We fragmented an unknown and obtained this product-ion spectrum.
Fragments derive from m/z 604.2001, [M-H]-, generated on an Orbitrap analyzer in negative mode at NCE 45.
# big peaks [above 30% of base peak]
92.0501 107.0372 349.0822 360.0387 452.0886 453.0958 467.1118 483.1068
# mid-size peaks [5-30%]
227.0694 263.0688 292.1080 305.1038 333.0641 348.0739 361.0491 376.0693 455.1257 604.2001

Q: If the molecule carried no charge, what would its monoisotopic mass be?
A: 605.2050
Q: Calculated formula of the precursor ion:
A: C32H26F4N5O3-
Q: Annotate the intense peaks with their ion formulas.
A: 305.1038 C17H13N4O2-; 92.0501 C6H6N-
Q: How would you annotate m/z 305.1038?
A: C17H13N4O2-
Q: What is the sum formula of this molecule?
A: C32H27F4N5O3
Q: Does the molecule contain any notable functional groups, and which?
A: amide; benzene ring; pyridine; pyrimidine; trifluoromethyl; aryl fluoride
Q: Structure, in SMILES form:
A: O(CC)c1ccc(-n2c(C(C)N(Cc3cccnc3)C(=O)Cc3ccc(F)c(C(F)(F)F)c3)nc3ncccc3c2=O)cc1
